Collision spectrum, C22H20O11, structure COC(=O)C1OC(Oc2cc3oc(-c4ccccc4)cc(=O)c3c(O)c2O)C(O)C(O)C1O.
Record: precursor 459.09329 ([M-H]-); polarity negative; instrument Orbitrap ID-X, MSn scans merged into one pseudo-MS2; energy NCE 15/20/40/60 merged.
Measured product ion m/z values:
65.00322(0.24) (C4HO-)
136.98805(0.16) (C6HO4-)
139.00374(0.18) (C6H3O4-)
167.05020(0.10)
169.06579(0.16)
171.04514(0.09)
195.04502(0.10)
197.06060(0.13)
223.03986(0.21) (C14H7O3-)
241.05054(0.23) (C14H9O4-)
251.03472(0.10) (C15H7O4-)
269.04504(1.00) (C15H9O5-)
